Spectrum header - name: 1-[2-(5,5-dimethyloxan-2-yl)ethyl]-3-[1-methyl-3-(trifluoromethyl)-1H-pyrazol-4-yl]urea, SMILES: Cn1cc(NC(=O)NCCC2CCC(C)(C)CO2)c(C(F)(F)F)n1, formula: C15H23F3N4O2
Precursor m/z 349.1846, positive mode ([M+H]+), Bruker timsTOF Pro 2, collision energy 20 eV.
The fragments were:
114.056 (11), 123.117 (19), 146.053 (4), 158.155 (8), 166.059 (100), 184.134 (16), 329.178 (3), 349.185 (28)
CCS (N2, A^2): 180.1
